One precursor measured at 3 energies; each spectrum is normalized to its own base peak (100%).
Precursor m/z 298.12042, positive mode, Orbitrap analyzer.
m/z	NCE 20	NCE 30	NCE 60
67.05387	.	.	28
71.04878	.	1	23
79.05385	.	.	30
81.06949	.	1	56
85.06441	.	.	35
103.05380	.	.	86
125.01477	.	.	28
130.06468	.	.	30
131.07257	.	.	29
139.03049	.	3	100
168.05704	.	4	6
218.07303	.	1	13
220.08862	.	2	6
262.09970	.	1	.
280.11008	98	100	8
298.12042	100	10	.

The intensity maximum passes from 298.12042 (C15H21ClNO3+) at low energy to 139.03049 (C8H8Cl+) at high energy.
Ionized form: [M+H]+. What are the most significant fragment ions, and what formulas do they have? 280.11008 C15H19ClNO2+, 218.07303 C13H13ClN+, 139.03049 C8H8Cl+, 131.07257 C9H9N+, 130.06468 C9H8N+, 125.01477 C7H6Cl+, 103.05380 C8H7+, 85.06441 C5H9O+. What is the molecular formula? C15H20ClNO3. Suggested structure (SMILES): O=C(O)CC1CCN(CC(O)c2cccc(Cl)c2)CC1.
